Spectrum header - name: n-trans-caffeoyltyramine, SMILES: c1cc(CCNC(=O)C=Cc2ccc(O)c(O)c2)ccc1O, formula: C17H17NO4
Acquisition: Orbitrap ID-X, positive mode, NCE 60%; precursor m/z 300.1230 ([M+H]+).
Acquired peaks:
strong (>30%): 91.0539 [C7H7+] 93.0696 [C7H9+] 103.0539 [C8H7+] 117.0332 [C8H5O+] 121.0645 [C8H9O+] 135.0438 [C8H7O2+] 163.0389 [C9H7O3+]
medium (5-30%): 89.0383 [C7H5+] 95.0488 [C6H7O+] 107.0488 [C7H7O+] 145.0282 [C9H5O2+]
